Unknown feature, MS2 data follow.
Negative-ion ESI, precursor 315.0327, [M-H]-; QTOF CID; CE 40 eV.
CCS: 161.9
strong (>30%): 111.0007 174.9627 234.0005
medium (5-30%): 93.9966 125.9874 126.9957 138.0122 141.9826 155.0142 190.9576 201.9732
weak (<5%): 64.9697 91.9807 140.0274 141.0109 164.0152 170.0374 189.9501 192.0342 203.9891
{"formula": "C11H13ClN4O3S", "groups": "methoxy, sulfonamide, benzene ring, aryl chloride", "smiles": "COc1ccc(Cl)cc1S(=O)(=O)N(C)Cc1nnc[nH]1"}
